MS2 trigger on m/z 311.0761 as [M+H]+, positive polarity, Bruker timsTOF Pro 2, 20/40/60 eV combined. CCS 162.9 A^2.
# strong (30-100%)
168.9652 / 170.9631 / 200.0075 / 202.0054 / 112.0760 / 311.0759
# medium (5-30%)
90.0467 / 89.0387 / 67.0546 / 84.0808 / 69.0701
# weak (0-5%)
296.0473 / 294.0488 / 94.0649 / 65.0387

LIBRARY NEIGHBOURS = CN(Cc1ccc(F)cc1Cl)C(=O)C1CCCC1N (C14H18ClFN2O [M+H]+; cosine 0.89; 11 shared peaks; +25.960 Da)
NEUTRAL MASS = 310.0681
FORMULA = C14H19BrN2O
FRAGMENTS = 200.0075 C8H11BrN+; 168.9652 C7H6Br+; 112.0760 C6H10NO+; 90.0467 C7H6+; 89.0387 C7H5+; 84.0808 C5H10N+; 69.0701 C5H9+; 67.0546 C5H7+
SMILES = CN(Cc1ccccc1Br)C(=O)C1CCC(N)C1
NAME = 3-amino-N-[(2-bromophenyl)methyl]-N-methylcyclopentane-1-carboxamide
